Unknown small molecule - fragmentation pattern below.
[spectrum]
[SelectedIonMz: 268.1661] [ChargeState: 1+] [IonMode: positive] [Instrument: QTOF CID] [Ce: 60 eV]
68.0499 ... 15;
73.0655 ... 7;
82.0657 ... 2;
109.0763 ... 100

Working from [M+H]+: M = 268.1661 - 1.0073 = 267.1588 Da.
My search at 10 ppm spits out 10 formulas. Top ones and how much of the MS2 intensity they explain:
C13H21N3O3 +2.0 ppm, 100%
C11H26NO4P -4.2 ppm, 86%
C11H18FN7 -7.3 ppm, 94%
Evidence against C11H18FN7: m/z 73.0655 is matched only by C4H9O+ from C13H21N3O3.
Since C13H21N3O3 explains more fragment intensity than any rival, it was chosen (+2.0 ppm, RDBE 5).
Fragment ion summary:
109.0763 C6H9N2+, loss of C7H13NO3
73.0655 C4H9O+, loss of C9H13N3O2
68.0499 C4H6N+, loss of C9H16N2O3
Candidate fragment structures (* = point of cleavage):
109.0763 *Cc1c(C)n[nH]c1C
68.0499 *CC(C)(C)N*
Solution: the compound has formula C13H21N3O3 and SMILES COC(=O)CC(C)(C)NC(=O)Cc1c(C)n[nH]c1C.
